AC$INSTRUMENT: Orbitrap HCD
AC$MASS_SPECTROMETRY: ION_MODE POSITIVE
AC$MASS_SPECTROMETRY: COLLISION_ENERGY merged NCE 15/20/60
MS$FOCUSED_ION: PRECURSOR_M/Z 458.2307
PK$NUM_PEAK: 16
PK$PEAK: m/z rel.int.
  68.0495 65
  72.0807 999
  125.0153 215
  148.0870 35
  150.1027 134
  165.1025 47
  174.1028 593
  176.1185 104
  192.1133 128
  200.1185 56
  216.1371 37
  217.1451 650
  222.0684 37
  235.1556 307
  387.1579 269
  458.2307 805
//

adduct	[M+H]+
formula	C24H32ClN5O2
smiles	CC(C)NCC(C(=O)N1CCN(c2ncnc3c2C(C)CC3O)CC1)c1ccc(Cl)cc1
name	Ipatasertib
